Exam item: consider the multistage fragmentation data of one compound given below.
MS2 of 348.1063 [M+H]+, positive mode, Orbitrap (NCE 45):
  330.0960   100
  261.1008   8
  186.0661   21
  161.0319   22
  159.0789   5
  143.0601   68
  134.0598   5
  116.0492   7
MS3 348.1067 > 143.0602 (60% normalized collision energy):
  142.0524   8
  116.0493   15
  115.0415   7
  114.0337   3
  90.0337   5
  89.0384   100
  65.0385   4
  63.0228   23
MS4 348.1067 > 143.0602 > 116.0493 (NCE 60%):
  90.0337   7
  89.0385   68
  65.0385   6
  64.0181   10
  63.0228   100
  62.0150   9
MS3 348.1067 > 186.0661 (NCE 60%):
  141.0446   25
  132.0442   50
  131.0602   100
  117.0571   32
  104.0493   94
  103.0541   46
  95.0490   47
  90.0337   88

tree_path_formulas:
C16H13F3N5O+ -(C7H6F3N3O)-> C9H7N2+ -(CHN)-> C8H6N+
C16H13F3N5O+ -(C6H5F3N2)-> C10H8N3O+
Formula: C16H12F3N5O
Smiles: Cc1nc(C(=O)Nc2cccc(-c3ccn[nH]3)c2)cc(C(F)(F)F)n1
